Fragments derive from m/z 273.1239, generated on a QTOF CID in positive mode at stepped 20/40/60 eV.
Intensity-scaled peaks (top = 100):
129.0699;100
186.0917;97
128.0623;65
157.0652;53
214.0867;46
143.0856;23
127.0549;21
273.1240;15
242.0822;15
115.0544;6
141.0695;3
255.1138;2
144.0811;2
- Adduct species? [M+H]+
- Which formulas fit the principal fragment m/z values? 214.0867 C13H12NO2+, 186.0917 C12H12NO+, 157.0652 C11H9O+, 129.0699 C10H9+, 128.0623 C10H8+
- Deduce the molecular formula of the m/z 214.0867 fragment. C13H12NO2+
- What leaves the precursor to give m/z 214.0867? C2H5NO
- Write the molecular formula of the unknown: C15H16N2O3
- How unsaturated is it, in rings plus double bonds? 9
- Structure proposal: CNC(=O)CN1C(=O)CC2(CCc3ccccc32)C1=O
